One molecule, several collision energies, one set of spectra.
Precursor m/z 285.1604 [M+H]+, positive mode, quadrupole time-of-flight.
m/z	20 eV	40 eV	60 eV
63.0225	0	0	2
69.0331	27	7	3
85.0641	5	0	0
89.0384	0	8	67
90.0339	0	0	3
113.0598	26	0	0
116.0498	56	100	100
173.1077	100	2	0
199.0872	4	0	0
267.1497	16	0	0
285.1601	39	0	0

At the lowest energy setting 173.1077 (C11H13N2+) is the base peak; at the highest, 116.0498 (C8H6N+) is.
Formula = C17H20N2O2
Smiles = CC1OCCC1C(=O)N(Cc1ccc(C#N)cc1)C1CC1
